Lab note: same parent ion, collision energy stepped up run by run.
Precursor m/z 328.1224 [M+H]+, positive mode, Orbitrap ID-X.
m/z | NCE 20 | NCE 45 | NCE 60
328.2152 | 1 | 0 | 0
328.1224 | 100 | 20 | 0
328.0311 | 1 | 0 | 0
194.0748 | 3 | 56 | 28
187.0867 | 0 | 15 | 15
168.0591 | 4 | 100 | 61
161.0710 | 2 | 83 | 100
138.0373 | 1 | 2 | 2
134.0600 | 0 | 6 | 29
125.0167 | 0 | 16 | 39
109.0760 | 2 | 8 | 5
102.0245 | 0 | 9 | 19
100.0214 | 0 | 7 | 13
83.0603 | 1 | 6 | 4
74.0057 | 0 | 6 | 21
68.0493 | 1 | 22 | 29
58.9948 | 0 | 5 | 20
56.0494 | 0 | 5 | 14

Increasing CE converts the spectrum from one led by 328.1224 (C16H18N5OS+) to one led by 161.0710 (C9H9N2O+).
FORMULA	C16H17N5OS
SMILES	c1ccc2oc(N3CCN(c4nnc(C5CC5)s4)CC3)nc2c1
